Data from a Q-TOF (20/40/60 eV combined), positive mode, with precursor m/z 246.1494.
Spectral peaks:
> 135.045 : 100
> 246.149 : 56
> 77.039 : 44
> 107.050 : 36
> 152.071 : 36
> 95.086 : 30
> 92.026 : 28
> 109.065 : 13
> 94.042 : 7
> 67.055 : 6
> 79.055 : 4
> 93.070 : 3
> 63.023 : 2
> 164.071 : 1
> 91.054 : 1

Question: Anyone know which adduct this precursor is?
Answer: [M+H]+
Question: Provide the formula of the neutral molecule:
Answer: C15H19NO2
Question: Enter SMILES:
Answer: C12CC1CCCC2NC(=O)c1cccc(OC)c1
